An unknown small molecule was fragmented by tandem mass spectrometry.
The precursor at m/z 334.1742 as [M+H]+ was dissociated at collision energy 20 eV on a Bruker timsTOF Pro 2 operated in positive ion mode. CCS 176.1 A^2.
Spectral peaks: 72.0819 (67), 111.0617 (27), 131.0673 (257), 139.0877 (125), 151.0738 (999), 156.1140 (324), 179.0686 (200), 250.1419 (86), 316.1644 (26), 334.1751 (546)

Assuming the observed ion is [M+H]+, M is 334.1742 - 1.0073 = 333.1669 Da.
Elemental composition C15H22F3N3O2 (+1.5 ppm, RDBE 5), picked from 34 formulas within 10 ppm.
Key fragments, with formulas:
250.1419 C12H19F3NO+, loss of C3H4N2O
179.0686 C8H10F3O+, loss of C7H13N3O
156.1140 C7H14N3O+, loss of C8H9F3O
151.0738 C7H10F3+, loss of C8H13N3O2
131.0673 C7H9F2+, loss of C8H14FN3O2
72.0819 C4H10N+, loss of C11H13F3N2O2
Matched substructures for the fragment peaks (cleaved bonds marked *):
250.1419 *C(NC(=O)C1CCCC(C(F)(F)F)C1)C(C)C
179.0686 *C(=O)C1CCCC(C(F)(F)F)C1
156.1140 *NC(c1nc(C)no1)C(C)C
151.0738 *C1CCCC(C(F)(F)F)C1
Structure: Cc1noc(C(NC(=O)C2CCCC(C(F)(F)F)C2)C(C)C)n1 (C15H22F3N3O2).
Can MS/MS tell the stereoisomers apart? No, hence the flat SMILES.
